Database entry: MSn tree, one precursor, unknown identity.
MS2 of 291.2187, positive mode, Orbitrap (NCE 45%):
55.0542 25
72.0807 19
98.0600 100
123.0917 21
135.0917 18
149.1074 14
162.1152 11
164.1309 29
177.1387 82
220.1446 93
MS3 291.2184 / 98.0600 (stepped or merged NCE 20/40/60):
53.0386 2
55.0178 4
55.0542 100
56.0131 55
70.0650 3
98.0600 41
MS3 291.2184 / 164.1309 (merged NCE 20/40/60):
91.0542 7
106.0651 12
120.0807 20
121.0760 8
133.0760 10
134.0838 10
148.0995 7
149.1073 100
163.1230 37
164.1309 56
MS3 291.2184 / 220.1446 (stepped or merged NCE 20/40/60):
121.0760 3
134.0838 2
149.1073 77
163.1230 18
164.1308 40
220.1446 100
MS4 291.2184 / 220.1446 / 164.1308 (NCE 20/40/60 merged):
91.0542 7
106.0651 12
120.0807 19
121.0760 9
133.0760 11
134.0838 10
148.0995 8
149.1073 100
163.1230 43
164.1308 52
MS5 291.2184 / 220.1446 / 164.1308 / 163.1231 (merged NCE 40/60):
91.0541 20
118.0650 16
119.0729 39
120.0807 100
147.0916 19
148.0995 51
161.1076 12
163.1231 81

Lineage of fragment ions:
C16H27N4O+, minus C11H19N3 gives C5H8NO+
C16H27N4O+, minus C6H11N2O gives C10H16N2+
C16H27N4O+, minus C4H9N gives C12H18N3O+, minus C2H2NO gives C10H16N2+, minus H gives C10H15N2+
Adduct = [M+H]+
Formula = C16H26N4O
Smiles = CN(C)c1ccc(C(C)(C)CNC(=O)N2CCCC2)cn1
